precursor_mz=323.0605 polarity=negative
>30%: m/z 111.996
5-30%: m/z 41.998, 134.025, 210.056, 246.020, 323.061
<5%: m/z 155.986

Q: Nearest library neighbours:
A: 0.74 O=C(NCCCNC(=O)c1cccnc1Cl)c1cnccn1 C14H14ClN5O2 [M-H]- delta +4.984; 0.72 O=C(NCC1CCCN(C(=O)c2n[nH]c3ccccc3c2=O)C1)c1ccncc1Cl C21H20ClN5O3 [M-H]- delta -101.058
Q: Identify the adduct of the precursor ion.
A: [M-H]-
Q: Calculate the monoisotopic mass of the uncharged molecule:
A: 324.0666
Q: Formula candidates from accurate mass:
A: C10H19F3O4S2 (+0.3 ppm), C12H18Cl2F4O (+2.1 ppm), C13H10F2N4O4 (+2.4 ppm), C12H15ClF2N2O4 (-3.3 ppm), C18H13ClN2O2 (+3.8 ppm); 45 CHNOPSFCl formulas within 5 ppm
Q: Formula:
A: C18H13ClN2O2
Q: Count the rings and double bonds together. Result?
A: 13
Q: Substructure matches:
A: amide; benzene ring; pyridine; aryl chloride
Q: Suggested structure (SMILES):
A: O=C(Nc1ccc(Oc2ccccc2)cc1)c1ccnc(Cl)c1
Q: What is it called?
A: 2-chloro-N-(4-phenoxyphenyl)isonicotinamide
Q: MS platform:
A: Orbitrap ID-X
Q: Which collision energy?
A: 45% (normalized)
